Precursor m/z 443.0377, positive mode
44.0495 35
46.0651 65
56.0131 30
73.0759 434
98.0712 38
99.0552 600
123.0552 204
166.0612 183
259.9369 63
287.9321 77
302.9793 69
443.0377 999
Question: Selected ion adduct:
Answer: [M+H]+
Question: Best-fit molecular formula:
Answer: C16H16FIN4O2
Question: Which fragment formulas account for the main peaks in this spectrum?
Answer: 166.0612 C7H8N3O2+; 123.0552 C6H7N2O+; 73.0759 C3H9N2+; 46.0651 C2H8N+; 44.0495 C2H6N+
Question: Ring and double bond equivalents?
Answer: 10
Question: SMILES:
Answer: CN(C)C=Nc1cc(=O)n(C2CC2)c(=O)n1-c1ccc(I)cc1F
Question: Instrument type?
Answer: Orbitrap ID-X
Question: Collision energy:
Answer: NCE 20/45/60 merged
